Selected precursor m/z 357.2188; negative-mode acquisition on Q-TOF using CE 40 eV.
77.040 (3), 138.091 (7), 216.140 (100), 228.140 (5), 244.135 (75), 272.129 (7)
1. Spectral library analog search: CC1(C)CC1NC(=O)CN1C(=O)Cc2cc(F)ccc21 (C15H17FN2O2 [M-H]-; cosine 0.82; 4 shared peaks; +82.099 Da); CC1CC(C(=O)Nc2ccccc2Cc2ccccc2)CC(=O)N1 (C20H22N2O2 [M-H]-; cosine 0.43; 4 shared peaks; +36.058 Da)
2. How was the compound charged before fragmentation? [M-H]-
3. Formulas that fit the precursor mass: C12H32FN6O3P (+0.9 ppm), C21H30N2O3 (+1.2 ppm), C19H35O4P (-3.4 ppm), C14H27FN8O2 (+5.5 ppm); 28 CHNOPSFCl formulas within 10 ppm
4. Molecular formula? C21H30N2O3
5. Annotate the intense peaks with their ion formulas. 272.129 C16H18NO3-, 244.135 C15H18NO2-, 228.140 C15H18NO-, 216.140 C14H18NO-, 138.091 C8H12NO-
6. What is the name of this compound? 3-{1-[2-oxo-1-phenyl-2-(piperidin-1-yl)ethyl]piperidin-3-yl}propanoic acid
7. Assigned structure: O=C(O)CCC1CCCN(C(C(=O)N2CCCCC2)c2ccccc2)C1
